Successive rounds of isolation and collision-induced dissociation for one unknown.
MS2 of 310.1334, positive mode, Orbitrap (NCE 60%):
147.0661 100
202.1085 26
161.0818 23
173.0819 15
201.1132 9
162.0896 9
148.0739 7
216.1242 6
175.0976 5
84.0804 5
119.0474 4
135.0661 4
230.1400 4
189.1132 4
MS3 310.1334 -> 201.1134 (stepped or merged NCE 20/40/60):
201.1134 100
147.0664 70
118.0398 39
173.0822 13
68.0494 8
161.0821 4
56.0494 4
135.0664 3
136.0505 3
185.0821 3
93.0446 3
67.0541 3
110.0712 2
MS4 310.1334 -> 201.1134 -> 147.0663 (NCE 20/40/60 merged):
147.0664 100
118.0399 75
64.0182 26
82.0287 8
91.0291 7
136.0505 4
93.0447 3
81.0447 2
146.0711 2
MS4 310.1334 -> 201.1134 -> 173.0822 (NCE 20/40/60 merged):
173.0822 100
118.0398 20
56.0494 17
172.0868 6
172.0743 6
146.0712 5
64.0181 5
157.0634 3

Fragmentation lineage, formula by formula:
C13H20N5O2S+ -(C2H7NO2S)-> C11H13N4+ -(C4H6)-> C7H7N4+
C13H20N5O2S+ -(C2H7NO2S)-> C11H13N4+ -(C2H4)-> C9H9N4+
State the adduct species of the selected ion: [M+H]+. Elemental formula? C13H19N5O2S. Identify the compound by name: N-methyl-N-(1-{7H-pyrrolo[2,3-d]pyrimidin-4-yl}piperidin-4-yl)methanesulfonamide. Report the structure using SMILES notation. CN(C1CCN(c2ncnc3[nH]ccc23)CC1)S(C)(=O)=O.
